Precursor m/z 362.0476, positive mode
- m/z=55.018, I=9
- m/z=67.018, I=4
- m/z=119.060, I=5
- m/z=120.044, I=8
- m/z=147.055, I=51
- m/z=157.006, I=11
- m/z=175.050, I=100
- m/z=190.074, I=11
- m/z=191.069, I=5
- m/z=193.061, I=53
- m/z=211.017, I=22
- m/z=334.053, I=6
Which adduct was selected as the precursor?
[M+H]+
Write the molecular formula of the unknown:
C12H15N3O6S2
Peak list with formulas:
211.017 C8H7N2O3S+, 175.050 C9H7N2O2+, 147.055 C8H7N2O+
Report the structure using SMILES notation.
CS(=O)(=O)CCNS(=O)(=O)c1ccc(N2C(=O)CCC2=O)nc1
Which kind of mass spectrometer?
Orbitrap ID-X
Collision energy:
NCE 45%
